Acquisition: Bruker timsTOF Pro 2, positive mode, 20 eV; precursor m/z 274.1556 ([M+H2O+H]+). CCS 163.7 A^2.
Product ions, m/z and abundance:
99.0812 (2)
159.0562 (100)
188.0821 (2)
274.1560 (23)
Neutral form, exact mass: 255.1372. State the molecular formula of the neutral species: C15H17N3O. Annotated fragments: 159.0562 C9H7N2O+. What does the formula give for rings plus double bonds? 9. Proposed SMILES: c1ccc2c(c1)CCN(Cc1cc[nH]c1)C2C(N)=O.
